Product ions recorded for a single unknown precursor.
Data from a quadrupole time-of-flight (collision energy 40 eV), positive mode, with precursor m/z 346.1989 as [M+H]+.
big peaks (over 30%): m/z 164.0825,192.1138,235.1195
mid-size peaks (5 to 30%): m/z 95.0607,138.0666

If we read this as [M+H]+, the neutral should be 346.1989 - 1.0073 = 345.1916 Da.
Neutral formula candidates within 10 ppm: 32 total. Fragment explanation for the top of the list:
C18H26F3NO2 +0.2 ppm, 93%
C16H23N7O2 +0.9 ppm, 100%
C13H24FN7O3 -2.4 ppm, 100%
C20H27NO4 -6.9 ppm, 93%
Coverage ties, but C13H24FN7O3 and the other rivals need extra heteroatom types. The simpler C16H23N7O2 is right (+0.9 ppm; RDBE 9).
Reading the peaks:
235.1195 C11H15N4O2+, loss of C5H9N3
192.1138 C10H14N3O+, loss of C6H10N4O
164.0825 C8H10N3O+, loss of C8H14N4O
138.0666 C6H8N3O+, loss of C10H16N4O
95.0607 C5H7N2+, loss of C11H17N5O2
Parts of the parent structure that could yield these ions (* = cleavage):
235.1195 *C(=O)NC1CCCN(c2nccn(C)c2=O)C1
192.1138 *C1CCCN(c2nccn(C)c2=O)C1
138.0666 *C(=O)NCc1c[nH]nc1C
95.0607 *Cc1c[nH]nc1C
The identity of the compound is Cc1n[nH]cc1CNC(=O)NC1CCCN(c2nccn(C)c2=O)C1, formula C16H23N7O2.
